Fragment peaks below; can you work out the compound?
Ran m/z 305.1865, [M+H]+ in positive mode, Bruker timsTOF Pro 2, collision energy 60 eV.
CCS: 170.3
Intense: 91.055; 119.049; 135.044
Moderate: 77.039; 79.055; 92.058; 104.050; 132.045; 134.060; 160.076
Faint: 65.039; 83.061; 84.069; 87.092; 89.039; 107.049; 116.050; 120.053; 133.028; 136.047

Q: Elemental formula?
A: C17H24N2O3
Q: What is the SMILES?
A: O=C(c1ccccc1COC1CCOCC1)N1CCNCC1
